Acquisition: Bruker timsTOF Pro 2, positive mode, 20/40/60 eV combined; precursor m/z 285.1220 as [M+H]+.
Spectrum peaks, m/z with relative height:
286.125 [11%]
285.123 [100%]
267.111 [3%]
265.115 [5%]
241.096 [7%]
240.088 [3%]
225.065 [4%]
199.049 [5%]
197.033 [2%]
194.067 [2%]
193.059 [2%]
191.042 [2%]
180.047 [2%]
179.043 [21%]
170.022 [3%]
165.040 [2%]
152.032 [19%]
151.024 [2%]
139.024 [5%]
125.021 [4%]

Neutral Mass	284.1136
Precursor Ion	C14H16F3N2O+
Formula	C14H15F3N2O
Groups	aniline nitrogen; nitrile; benzene ring; morpholine; trifluoromethyl
Smiles	CC1(C)CN(c2ccc(C#N)c(C(F)(F)F)c2)CCO1
Name	4-(2,2-dimethylmorpholin-4-yl)-2-(trifluoromethyl)benzonitrile
